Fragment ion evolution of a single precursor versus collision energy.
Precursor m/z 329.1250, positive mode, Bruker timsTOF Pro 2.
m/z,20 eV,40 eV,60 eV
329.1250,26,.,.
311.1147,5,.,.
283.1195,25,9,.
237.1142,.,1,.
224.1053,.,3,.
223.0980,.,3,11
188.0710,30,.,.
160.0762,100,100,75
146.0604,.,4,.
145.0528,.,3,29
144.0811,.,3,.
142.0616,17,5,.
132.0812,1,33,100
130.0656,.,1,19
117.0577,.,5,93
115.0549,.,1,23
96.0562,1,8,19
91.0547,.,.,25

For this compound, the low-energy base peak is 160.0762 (C10H10NO+) and the high-energy base peak is 132.0812 (C9H10N+).
adduct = [M+H]+
fragments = 283.1195 C15H15N4O2+; 223.0980 C13H11N4+; 188.0710 C11H10NO2+; 160.0762 C10H10NO+; 145.0528 C7H5N4+; 142.0616 C5H8N3O2+; 132.0812 C9H10N+; 130.0656 C9H8N+
formula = C16H16N4O4
name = 2-[3-(1-methyl-2-oxo-1,2,3,4-tetrahydroquinoline-4-amido)-1H-pyrazol-1-yl]acetic acid
smiles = CN1C(=O)CC(C(=O)Nc2ccn(CC(=O)O)n2)c2ccccc21
